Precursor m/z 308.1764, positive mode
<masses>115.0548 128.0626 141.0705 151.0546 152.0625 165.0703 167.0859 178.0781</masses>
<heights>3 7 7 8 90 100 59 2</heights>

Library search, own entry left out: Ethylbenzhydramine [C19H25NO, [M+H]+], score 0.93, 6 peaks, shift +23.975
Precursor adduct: [M+H]+
Which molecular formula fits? C19H21N3O
Main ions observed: 167.0859 C13H11+, 165.0703 C13H9+, 152.0625 C12H8+
Molecular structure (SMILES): O=C1NCCN1C1CN(Cc2cccc(-c3ccccc3)c2)C1
Which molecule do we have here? 1-[1-({[1,1'-biphenyl]-3-yl}methyl)azetidin-3-yl]imidazolidin-2-one
Instrument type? Bruker timsTOF Pro 2
Which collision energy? 60 eV
CCS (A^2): 181.1
